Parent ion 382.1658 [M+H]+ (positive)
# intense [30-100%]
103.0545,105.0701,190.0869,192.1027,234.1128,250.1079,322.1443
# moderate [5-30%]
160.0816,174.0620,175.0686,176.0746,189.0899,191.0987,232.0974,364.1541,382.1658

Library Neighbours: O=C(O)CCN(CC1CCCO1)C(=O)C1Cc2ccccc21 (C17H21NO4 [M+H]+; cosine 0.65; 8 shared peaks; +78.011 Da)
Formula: C22H23NO5
Smiles: COc1cc2c(cc1OC)C(CC(=O)O)N(C(=O)C1Cc3ccccc31)CC2
Instrument: Bruker timsTOF Pro 2
Collision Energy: stepped 20/40/60 eV
Ccs: 193.8
